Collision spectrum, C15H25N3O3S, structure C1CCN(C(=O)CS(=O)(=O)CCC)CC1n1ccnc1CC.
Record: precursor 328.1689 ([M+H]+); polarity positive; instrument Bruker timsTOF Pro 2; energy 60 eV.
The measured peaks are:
**large [above 30% of base peak]** 84.081 [C5H10N+]
**medium [5-30%]** 97.076 [C5H9N2+] 82.065 [C5H8N+] 83.073 [C5H9N+] 93.045 [C5H5N2+] 68.049 [C4H6N+] 82.052 [C4H6N2+] 120.056 110.060 [C6H8NO+] 143.073 67.054 [C5H7+] 170.060 146.072 [C8H8N3+]
**small [below 5%]** 115.055 125.084 [C7H11NO+] 178.134 [C10H16N3+] 142.065 69.045 [C3H5N2+] 65.039 [C5H5+] 95.061 [C5H7N2+]
CCS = 174.3
